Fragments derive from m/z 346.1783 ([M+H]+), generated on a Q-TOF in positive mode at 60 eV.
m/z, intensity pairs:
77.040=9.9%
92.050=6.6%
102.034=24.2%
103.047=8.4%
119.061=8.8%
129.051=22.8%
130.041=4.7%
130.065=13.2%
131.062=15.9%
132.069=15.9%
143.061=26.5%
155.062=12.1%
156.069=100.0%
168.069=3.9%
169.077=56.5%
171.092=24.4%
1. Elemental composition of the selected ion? C19H20N7+
2. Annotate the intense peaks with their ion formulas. 171.092 C11H11N2+, 169.077 C11H9N2+, 156.069 C10H8N2+, 155.062 C10H7N2+, 143.061 C9H7N2+, 132.069 C8H8N2+, 131.062 C8H7N2+, 102.034 C7H4N+
3. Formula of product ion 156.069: C10H8N2+
4. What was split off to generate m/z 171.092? C8H9N5
5. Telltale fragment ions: 77.040 = phenyl
6. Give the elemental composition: C19H19N7
7. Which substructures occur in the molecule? aniline nitrogen, benzene ring, imidazole, pyrimidine
8. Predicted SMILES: c1ccc2c(c1)nc(CNc1ncnc3c1ncn3C1CC1)n2C1CC1
9. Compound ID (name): 9-cyclopropyl-N-[(1-cyclopropyl-1H-1,3-benzodiazol-2-yl)methyl]-9H-purin-6-amine
